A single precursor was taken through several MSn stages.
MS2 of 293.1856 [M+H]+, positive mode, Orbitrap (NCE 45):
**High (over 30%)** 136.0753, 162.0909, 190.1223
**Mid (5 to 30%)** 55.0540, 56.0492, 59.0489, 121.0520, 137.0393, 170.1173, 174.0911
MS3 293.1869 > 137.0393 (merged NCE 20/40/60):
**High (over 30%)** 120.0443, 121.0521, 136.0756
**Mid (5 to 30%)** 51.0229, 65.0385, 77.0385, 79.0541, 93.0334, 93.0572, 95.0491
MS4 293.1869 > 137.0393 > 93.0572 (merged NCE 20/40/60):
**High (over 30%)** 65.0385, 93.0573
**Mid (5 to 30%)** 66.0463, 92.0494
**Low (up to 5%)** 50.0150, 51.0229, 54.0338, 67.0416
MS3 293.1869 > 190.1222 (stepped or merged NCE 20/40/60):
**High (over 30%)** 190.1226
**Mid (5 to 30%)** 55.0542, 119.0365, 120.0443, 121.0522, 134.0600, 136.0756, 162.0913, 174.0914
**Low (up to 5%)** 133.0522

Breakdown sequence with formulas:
C16H25N2O3+ -(C4H9NO2)-> C12H16NO+
- MolecularFormula: C16H24N2O3
- What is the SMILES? COc1ccccc1N1CCC(NC(=O)C(C)OC)CC1
